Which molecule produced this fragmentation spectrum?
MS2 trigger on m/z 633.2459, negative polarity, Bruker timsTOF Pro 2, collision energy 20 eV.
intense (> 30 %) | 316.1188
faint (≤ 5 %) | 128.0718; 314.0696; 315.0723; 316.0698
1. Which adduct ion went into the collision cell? [2M-H]-
2. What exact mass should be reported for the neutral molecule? 317.1263
3. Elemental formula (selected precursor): C34H37N2O10-
4. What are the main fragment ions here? 316.1188 C17H18NO5-
5. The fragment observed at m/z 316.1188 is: C17H18NO5-
6. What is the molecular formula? C17H19NO5
7. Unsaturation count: 9
8. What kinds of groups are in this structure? carboxylic acid, amide, methoxy, benzene ring, piperidine, furan
9. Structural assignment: COc1ccc2c(CC(=O)N3CCCCC3C(=O)O)coc2c1
10. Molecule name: 1-[2-(6-methoxy-1-benzofuran-3-yl)acetyl]piperidine-2-carboxylic acid
